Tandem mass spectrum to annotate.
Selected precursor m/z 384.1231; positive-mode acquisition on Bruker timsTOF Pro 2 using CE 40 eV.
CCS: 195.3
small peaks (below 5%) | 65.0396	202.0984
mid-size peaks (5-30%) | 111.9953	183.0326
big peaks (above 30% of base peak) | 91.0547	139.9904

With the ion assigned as [M+H]+, the free molecule has mass 384.1231 - 1.0073 = 383.1158.
Accurate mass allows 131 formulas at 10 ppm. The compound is C19H18ClN5O2 (+2.4 ppm, 13 rings plus double bonds).
Working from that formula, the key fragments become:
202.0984 C11H12N3O+, loss of C8H7ClN2O
183.0326 C8H8ClN2O+, loss of C11H11N3O
139.9904 C6H3ClNO+, loss of C13H16N4O
111.9953 C5H3ClN+, loss of C14H16N4O2
91.0547 C7H7+, loss of C12H12ClN5O2; benzyl/tropylium
Possible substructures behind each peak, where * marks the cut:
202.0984 *OCC(*)c1ncn(Cc2ccccc2)n1
183.0326 *CCN(*)C(=O)c1cncc(Cl)c1
139.9904 *C(=O)c1cncc(Cl)c1
111.9953 *c1cncc(Cl)c1
In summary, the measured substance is O=C(c1cncc(Cl)c1)N1CCOCC1c1ncn(Cc2ccccc2)n1, of composition C19H18ClN5O2.
